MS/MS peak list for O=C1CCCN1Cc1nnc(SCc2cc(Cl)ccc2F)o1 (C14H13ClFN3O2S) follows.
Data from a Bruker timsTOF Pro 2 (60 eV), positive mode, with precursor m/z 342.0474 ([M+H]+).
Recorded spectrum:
143.0064 (1.00)[C7H5ClF+] 116.9907 (0.07) 108.0376 (0.11)[C7H5F+] 107.0299 (0.19)[C7H4F+]
98.0608 (0.02)[C5H8NO+] 83.0301 (0.03)
CCS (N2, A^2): 177.5
